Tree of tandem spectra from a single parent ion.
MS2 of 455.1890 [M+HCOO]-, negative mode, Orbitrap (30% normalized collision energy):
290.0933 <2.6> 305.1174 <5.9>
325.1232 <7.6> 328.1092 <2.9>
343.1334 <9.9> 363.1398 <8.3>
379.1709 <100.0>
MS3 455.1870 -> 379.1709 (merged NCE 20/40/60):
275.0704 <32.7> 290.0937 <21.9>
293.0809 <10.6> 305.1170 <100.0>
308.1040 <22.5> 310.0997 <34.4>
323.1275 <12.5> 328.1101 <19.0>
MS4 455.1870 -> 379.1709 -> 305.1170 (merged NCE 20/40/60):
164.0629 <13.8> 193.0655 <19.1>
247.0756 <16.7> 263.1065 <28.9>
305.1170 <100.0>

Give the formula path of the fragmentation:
C23H29F2O7- -(C2H4O3)-> C21H25F2O4-
1. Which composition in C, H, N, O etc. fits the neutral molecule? C22H28F2O5
2. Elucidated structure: CC1CC2C3CC(F)C4=CC(=O)C=CC4(C)C3(F)C(O)CC2(C)C1(O)C(=O)CO
